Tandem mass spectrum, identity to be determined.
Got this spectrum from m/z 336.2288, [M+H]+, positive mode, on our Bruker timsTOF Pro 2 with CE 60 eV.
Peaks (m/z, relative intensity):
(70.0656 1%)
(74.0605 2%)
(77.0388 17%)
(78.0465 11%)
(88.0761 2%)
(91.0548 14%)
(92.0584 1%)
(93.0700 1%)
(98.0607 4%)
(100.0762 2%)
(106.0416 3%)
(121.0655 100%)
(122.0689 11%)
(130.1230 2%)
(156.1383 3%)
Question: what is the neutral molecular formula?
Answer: C18H29N3O3
Question: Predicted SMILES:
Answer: COc1ccc(CNC(=O)NCC2CN(CC(C)C)CCO2)cc1
